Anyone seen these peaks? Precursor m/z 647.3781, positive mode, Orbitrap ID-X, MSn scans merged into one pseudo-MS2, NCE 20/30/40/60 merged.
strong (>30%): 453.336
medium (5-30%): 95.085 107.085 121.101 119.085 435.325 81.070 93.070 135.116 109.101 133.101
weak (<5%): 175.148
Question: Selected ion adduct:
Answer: [M+H]+
Question: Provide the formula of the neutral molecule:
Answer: C36H54O10
Question: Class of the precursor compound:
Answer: Lipids and lipid-like molecules > Prenol lipids
Question: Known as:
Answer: Monoglucuronylglycyrrhetinic acid
Question: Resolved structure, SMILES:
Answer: CC1(C(=O)O)CCC2(C)CCC3(C)C(=CC(=O)C4C5(C)CCC(OC6OC(C(=O)O)C(O)C(O)C6O)C(C)(C)C5CCC43C)C2C1
